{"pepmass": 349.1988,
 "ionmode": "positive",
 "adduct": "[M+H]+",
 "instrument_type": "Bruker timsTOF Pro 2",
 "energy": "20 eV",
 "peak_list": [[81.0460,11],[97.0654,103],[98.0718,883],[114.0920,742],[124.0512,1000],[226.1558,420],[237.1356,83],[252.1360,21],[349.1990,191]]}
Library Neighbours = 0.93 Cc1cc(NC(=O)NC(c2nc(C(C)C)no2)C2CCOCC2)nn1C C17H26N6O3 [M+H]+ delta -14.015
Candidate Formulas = C18H27F3O3 (+0.8 ppm), C16H24N6O3 (+1.5 ppm), C10H25N10O2P (+4.5 ppm), C16H27ClF2N4 (+6.6 ppm), C13H28N6O3S (-8.1 ppm); 36 CHNOPSFCl formulas within 10 ppm
Formula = C16H24N6O3
Precursor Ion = C16H25N6O3+
Fragments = 124.0512 C5H6N3O+; 114.0920 C6H12NO+; 98.0718 C4H8N3+
Smiles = CC(C)c1noc(C(NC(=O)Nc2ccn(C)n2)C2CCOCC2)n1
Name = 3-(1-methyl-1H-pyrazol-3-yl)-1-[(oxan-4-yl)[3-(propan-2-yl)-1,2,4-oxadiazol-5-yl]methyl]urea
